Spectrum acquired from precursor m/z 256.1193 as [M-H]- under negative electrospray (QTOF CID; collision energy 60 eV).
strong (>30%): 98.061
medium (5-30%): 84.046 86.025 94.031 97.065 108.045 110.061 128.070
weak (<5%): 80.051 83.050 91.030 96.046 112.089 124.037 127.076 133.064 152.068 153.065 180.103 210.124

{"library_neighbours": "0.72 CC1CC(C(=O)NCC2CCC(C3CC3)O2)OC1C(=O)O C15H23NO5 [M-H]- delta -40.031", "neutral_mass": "257.1263", "formula": "C12H19NO5", "fragments": "128.070 C6H10NO2-, 98.061 C5H8NO-, 97.065 C6H9O-, 94.031 C5H4NO-, 84.046 C4H6NO-", "rdbe": "4", "groups": "carboxylic acid, amide, alcohol, piperidine", "smiles": "CC1(C(=O)N2CCCC(O)(C(=O)O)C2)CCCO1"}
